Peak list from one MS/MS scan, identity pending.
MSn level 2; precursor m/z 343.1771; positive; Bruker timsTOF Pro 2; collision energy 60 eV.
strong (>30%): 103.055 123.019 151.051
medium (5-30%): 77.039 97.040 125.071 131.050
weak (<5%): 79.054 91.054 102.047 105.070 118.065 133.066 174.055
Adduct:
[M+H]+
MONOISOTOPIC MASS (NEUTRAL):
342.1692
Ion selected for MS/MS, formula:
C18H23N4O3+
Can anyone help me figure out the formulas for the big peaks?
151.051 C7H7N2O2+, 131.050 C9H7O+, 123.019 C5H3N2O2+, 103.055 C8H7+, 77.039 C6H5+
Label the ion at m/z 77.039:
C6H5+
Lost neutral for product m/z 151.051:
C11H16N2O
Are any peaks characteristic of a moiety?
77.039 = phenyl
Proposed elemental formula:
C18H22N4O3
Equivalents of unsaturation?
10
Which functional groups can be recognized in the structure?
amide; benzene ring; pyrazole
Structure, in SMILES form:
CN(C)C(=O)c1cccc(CCNC(=O)c2cnn3c2OCCC3)c1
So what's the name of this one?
N-{2-[3-(dimethylcarbamoyl)phenyl]ethyl}-5H,6H,7H-pyrazolo[3,2-b][1,3]oxazine-3-carboxamide
